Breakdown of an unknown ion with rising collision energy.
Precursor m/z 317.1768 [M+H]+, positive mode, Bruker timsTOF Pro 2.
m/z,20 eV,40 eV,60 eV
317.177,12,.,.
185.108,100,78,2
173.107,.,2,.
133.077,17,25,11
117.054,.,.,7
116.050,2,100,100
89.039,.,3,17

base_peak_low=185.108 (C12H13N2+); base_peak_high=116.050 (C8H6N+)
MS2 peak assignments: 185.108 C12H13N2+; 133.077 C8H9N2+; 116.050 C8H6N+; 89.039 C7H5+
Which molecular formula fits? C20H20N4
Candidate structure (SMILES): Cc1ccc2[nH]c(C3CCCN3Cc3ccc(C#N)cc3)nc2c1
